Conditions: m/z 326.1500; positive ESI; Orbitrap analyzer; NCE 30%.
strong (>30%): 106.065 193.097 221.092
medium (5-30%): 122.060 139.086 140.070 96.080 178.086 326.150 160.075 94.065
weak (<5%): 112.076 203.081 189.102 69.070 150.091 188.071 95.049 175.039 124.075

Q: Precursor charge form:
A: [M+H]+
Q: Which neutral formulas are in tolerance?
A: C18H19N3O3 (+0.3 ppm), C12H25Cl2N5O (-2.7 ppm), C15H20FN3O4 (-3.3 ppm), C16H24NO4P (-4.8 ppm), C11H16FN9O2 (+5.0 ppm); 20 CHNOPSFCl formulas within 5 ppm
Q: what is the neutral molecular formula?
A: C18H19N3O3
Q: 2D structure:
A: O=C(Nc1onc2c1CCCC2)C1CC(=O)N(c2ccccc2)C1
